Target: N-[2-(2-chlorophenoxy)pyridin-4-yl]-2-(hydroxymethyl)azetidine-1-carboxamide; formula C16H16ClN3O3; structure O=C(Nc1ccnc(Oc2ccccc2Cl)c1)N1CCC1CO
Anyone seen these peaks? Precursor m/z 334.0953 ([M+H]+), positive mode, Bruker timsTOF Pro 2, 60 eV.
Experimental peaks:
strong (>30%): 247.0275 211.0511 119.0247 91.0300
medium (5-30%): 185.0714 184.0636 138.0114 93.0458
CCS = 176.8
